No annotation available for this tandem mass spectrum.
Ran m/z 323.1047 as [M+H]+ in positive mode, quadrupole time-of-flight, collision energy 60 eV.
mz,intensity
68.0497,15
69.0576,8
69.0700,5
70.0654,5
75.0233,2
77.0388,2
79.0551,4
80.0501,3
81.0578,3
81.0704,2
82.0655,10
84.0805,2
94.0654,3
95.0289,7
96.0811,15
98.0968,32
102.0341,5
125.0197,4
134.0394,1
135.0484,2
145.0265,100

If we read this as [M+H]+, the neutral should be 323.1047 - 1.0073 = 322.0974 Da.
Accurate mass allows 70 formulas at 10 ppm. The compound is C13H17F3N2O2S (+3.5 ppm, 5 rings plus double bonds).
So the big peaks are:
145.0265 C7H4F3+, loss of C6H14N2O2S
98.0968 C6H12N+, loss of C7H6F3NO2S
96.0811 C6H10N+, loss of C7H8F3NO2S
82.0655 C5H8N+, loss of C8H10F3NO2S
68.0497 C4H6N+, loss of C9H12F3NO2S
Putative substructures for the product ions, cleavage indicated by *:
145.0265 *c1ccccc1C(F)(F)F
98.0968 *CCC1CCNC1
96.0811 *CCC1CCNC1
82.0655 *CC1CCNC1
The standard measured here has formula C13H17F3N2O2S and structure O=S(=O)(NCCC1CCNC1)c1ccccc1C(F)(F)F.
